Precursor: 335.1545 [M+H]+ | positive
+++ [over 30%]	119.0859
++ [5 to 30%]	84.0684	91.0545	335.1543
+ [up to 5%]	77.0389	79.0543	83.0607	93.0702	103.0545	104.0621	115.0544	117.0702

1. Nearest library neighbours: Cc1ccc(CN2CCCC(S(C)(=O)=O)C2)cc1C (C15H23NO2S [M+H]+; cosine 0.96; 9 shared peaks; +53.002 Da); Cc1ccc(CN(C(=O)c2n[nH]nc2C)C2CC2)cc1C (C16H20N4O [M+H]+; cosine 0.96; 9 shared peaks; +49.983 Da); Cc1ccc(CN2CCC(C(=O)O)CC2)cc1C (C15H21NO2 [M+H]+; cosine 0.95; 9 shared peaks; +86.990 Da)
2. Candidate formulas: C16H22N4O2S (+2.6 ppm), C21H19FN2O (-2.7 ppm), C15H21F3N2O3 (-9.6 ppm); 55 CHNOPSFCl formulas within 10 ppm
3. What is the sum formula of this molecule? C16H22N4O2S
4. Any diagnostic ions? 91.0545 = benzyl/tropylium, 77.0389 = phenyl
5. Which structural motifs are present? tertiary amine; sulfonamide; benzene ring; piperazine; pyrazole
6. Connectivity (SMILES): Cc1cccc(CN2CCN(S(=O)(=O)c3cc[nH]n3)CC2)c1C
7. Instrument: Bruker timsTOF Pro 2
8. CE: 20/40/60 eV combined
9. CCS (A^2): 176.8
